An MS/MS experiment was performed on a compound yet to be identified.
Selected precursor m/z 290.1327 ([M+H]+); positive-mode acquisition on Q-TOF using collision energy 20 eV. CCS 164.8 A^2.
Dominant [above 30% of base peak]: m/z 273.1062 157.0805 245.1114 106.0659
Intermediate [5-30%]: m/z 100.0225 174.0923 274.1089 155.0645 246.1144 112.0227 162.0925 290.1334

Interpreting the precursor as [M+H]+ gives M = 290.1327 - 1.0073, i.e. 289.1254 Da.
Within 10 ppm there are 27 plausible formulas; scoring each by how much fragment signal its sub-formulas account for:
C15H19N3OS +1.9 ppm, 91%
C12H20FN3O2S -2.1 ppm, 86%
C12H17F2N3O3 +5.6 ppm, 77%
In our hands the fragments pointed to C15H19N3OS: +1.9 ppm, RDBE 8.
Explained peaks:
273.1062 C15H17N2OS+, loss of ammonia (H3N)
245.1114 C14H17N2S+, loss of formamide (or NH3 + CO) (CH3NO)
157.0805 C7H13N2S+, loss of C8H7NO
106.0659 C7H8N+, loss of C8H12N2OS
100.0225 C4H6NS+, loss of C11H14N2O
With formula C15H19N3OS, the structure that explains the spectrum is CCN(CCc1nccs1)C(=O)C(N)c1ccccc1.
